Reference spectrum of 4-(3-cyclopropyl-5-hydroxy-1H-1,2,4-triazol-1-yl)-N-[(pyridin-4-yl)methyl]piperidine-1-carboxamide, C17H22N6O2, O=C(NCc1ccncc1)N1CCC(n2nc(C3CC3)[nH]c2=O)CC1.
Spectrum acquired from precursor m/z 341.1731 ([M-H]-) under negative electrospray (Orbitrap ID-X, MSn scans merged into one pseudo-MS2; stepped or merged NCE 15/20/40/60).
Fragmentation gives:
- large [>30%]: 207.125 / 124.052
- medium [5-30%]: 123.044 / 41.998
